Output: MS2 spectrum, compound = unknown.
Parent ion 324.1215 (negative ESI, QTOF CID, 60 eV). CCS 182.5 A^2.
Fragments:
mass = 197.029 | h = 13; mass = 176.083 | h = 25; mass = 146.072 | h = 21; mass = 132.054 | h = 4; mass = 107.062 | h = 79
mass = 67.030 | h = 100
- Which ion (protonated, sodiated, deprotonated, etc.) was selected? [M+Cl]-
- What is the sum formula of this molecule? C14H19N5O2
- Predicted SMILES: CC1Cc2c(C(=O)NCCn3ccnc3)n[nH]c2C(C)O1
